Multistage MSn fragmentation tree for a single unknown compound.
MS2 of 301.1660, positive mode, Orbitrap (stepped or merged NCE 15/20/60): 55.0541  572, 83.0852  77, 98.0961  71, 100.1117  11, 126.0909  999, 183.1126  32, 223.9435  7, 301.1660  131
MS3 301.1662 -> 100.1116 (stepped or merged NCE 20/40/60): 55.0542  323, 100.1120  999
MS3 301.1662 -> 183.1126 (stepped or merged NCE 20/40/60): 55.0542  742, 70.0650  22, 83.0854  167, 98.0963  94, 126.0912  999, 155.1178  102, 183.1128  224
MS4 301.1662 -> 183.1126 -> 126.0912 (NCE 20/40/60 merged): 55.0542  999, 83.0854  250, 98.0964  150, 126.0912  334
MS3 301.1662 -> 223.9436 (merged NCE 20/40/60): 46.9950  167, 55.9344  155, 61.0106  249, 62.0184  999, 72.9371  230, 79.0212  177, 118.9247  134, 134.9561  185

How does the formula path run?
C16H21N4O2+ -(C10H7N3O2)-> C6H14N+
Q: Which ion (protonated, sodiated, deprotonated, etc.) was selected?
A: [M+H]+
Q: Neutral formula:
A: C16H20N4O2
Q: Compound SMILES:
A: c1(CNC(=O)N2CCCCCC2)nc(-c2ccccc2)no1
